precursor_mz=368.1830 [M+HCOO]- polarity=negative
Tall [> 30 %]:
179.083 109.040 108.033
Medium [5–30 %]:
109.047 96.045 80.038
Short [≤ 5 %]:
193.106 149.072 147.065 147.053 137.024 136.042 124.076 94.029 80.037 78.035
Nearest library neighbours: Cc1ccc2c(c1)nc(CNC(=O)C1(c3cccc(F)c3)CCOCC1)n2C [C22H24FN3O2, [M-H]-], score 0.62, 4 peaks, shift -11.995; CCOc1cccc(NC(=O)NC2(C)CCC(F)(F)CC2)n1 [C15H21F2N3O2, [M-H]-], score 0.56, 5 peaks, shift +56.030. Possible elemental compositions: C16H25N3O4 (+0.9 ppm), C9H22F5N7 (-2.7 ppm), C17H26FN3S (+5.1 ppm), C12H21N9O2 (+9.2 ppm); 24 CHNOPSFCl formulas within 10 ppm. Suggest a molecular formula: C16H25N3O4. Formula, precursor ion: C17H26N3O6-. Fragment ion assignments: 179.083 C9H11N2O2-, 109.040 C5H5N2O-, 108.033 C5H4N2O-, 96.045 C5H6NO-, 80.038 C4H4N2-. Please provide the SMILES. C1CCC(O)(CC(=O)NC)CN1C(=O)c1c(C)noc1C(C)C. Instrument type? Bruker timsTOF Pro 2. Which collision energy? 60 eV. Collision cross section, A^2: 182.8.
